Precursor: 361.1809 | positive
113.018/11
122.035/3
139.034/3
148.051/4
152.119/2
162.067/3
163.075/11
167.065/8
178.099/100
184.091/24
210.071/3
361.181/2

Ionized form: [M+H]+. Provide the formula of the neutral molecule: C17H24N6OS. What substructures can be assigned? urea; piperidine; thiazole; pyrimidine. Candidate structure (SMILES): N1(c2nccs2)CCC(NC(=O)Nc2cnc(C(C)(C)C)nc2)CC1. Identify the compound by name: 3-(2-tert-butylpyrimidin-5-yl)-1-[1-(1,3-thiazol-2-yl)piperidin-4-yl]urea. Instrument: Bruker timsTOF Pro 2. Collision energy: stepped 20/40/60 eV. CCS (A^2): 196.6.
